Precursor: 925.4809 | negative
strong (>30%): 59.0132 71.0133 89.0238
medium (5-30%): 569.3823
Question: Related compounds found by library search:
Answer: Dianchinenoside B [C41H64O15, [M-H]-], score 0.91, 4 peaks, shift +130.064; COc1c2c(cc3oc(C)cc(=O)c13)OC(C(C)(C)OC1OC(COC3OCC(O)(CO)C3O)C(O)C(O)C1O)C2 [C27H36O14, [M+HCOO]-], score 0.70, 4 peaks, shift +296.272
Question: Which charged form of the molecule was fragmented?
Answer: [M-H]-
Question: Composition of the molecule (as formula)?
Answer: C47H74O18
Question: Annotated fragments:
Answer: 89.0238 C3H5O3-; 71.0133 C3H3O2-; 59.0132 C2H3O2-
Question: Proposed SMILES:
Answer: O1C(CO)C(O)C(O)C1OC1C(C(=O)OC2OC(CO)C(O)C(O)C2O)OC(OC2CCC3(C)C(CCC4(C)C3CC=C3C5CC(C)(C)CCC5(C(=O)O)CCC34C)C2(C)C)C(O)C1O
Question: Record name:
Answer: Chikusetsusaponin-Ib
Question: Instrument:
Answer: Orbitrap ID-X
Question: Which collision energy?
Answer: NCE 45%
